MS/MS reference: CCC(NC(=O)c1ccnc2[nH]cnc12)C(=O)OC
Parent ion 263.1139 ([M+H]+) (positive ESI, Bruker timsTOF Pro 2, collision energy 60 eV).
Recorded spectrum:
| m/z | rel. int. | ion |
|---|---|---|
| 146.0347 | 10 | C7H4N3O+ |
| 145.0513 | 16 | C7H5N4+ |
| 141.0456 | 3 |  |
| 118.0405 | 100 | C6H4N3+ |
| 91.0298 | 23 |  |
